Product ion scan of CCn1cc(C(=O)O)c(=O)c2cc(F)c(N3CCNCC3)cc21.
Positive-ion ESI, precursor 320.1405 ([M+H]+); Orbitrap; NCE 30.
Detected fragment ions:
intense: 276.150 [C15H19FN3O+]	233.108 [C13H14FN2O+]	320.140 [C16H19FN3O3+]
moderate: 256.144 [C15H18N3O+]	219.093 [C12H12FN2O+]
faint: 70.065 [C4H8N+]	205.077 [C11H10FN2O+]	227.106	274.134 [C15H17FN3O+]	44.049 [C2H6N+]
